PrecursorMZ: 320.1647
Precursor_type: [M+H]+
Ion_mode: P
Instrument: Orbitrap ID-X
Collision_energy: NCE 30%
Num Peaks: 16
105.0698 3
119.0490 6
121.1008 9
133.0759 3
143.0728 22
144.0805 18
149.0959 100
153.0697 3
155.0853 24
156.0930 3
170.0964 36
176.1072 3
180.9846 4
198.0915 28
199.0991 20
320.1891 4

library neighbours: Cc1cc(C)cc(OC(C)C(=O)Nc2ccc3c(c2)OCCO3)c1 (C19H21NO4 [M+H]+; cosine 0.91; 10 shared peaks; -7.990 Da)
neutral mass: 319.1572
candidate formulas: C13H23ClFN5O (-0.3 ppm), C21H21NO2 (+0.6 ppm), C11H19F2N7O2 (+1.9 ppm); 15 CHNOPSFCl formulas within 5 ppm
formula: C21H21NO2
smiles: Cc1ccc(OC(C)C(=O)Nc2ccc3ccccc3c2)c(C)c1
